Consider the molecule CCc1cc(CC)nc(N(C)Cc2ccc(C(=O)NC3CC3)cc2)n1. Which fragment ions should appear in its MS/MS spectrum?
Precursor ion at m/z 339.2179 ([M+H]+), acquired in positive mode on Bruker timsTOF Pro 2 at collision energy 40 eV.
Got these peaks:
No.	Product m/z	relative abundance (%)	assignment
1	129.0702	100.0
2	146.0968	64.8	C10H12N+
3	118.0417	32.0
4	131.0720	27.4	C9H9N+
5	128.0625	27.2
6	119.0860	17.2
7	164.1188	14.9	C9H14N3+
8	91.0549	12.9	C7H7+
9	90.0471	9.7	C7H6+
10	127.0547	9.6
11	144.0812	9.4	C10H10N+
12	174.0919	9.3	C11H12NO+
